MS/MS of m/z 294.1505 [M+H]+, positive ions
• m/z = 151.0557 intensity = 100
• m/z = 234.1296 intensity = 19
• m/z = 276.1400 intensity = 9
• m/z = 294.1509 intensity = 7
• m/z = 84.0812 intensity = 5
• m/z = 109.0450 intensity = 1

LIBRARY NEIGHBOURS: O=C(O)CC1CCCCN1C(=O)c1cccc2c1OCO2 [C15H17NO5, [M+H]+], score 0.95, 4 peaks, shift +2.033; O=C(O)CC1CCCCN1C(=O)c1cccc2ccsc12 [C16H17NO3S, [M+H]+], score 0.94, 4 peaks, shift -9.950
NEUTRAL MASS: 293.1427
CANDIDATE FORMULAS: C16H20FNO3 (+1.7 ppm), C13H21F2NO4 (-2.2 ppm), C14H17F2N5 (-6.7 ppm); 18 CHNOPSFCl formulas within 10 ppm
FORMULA: C16H20FNO3
FRAGMENTS: 276.1400 C16H19FNO2+; 234.1296 C14H17FNO+; 151.0557 C9H8FO+
SMILES: C1CCN(C(=O)c2cc(F)ccc2CC)C(CC(=O)O)C1
INSTRUMENT: Bruker timsTOF Pro 2
COLLISION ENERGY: 20 eV
CCS: 164.1
